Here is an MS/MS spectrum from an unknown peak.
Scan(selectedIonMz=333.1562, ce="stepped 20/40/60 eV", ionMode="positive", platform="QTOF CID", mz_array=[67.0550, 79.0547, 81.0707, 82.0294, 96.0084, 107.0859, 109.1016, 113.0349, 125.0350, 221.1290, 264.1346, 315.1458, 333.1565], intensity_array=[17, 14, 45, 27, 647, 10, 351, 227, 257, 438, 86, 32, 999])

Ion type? [M+H]+. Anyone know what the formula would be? C16H20N4O4. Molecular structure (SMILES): O=C(NCC1CCC(CNC(=O)c2ccon2)CC1)c1ccon1. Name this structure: N-[(4-{[(1,2-oxazol-3-yl)formamido]methyl}cyclohexyl)methyl]-1,2-oxazole-3-carboxamide.
